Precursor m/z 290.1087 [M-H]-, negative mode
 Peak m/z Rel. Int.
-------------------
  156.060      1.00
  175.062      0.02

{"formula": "C13H17N5OS", "smiles": "CC(C)(C)c1nsc(NC(=O)NCc2cccnc2)n1", "instrument": "Bruker timsTOF Pro 2", "collision_energy": "40 eV", "ccs": "175.4"}
